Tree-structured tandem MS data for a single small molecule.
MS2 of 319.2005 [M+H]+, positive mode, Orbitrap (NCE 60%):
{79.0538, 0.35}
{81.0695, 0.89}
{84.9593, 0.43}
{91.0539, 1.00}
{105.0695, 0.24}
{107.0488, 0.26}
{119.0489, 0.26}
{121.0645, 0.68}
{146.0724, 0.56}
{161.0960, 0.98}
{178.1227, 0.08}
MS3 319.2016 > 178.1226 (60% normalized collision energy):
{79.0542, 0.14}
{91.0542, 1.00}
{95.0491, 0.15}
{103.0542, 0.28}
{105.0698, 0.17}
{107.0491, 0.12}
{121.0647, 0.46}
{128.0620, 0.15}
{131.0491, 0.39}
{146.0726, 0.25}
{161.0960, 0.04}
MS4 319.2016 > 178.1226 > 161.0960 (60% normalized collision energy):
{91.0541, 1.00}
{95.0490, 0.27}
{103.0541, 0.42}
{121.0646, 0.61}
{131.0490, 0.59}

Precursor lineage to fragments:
C18H27N2O3+ -(C7H11NO2)-> C11H16NO+ -(H3N)-> C11H13O+
{"formula": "C18H26N2O3", "smiles": "COc1ccccc1C1CCN(C(=O)NC2CCC(O)CC2)C1"}
